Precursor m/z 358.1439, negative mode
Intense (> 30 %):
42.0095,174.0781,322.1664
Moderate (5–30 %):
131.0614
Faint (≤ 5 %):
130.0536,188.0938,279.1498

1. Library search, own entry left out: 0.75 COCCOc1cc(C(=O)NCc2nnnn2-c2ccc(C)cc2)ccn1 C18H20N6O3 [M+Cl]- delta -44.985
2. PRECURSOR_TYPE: [M+Cl]-
3. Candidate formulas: C18H21N5O (-0.3 ppm), C10H25N7O3S (+1.7 ppm), C15H27F2NO2S (+4.5 ppm); 11 CHNOPSFCl formulas within 5 ppm
4. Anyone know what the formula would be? C18H21N5O
5. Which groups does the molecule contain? alcohol; benzene ring
6. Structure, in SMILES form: Cc1ccc(-n2nnnc2NCC(O)c2cc(C)cc(C)c2)cc1
7. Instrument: Orbitrap ID-X, MSn scans merged into one pseudo-MS2
8. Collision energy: stepped or merged NCE 15/20/40/60
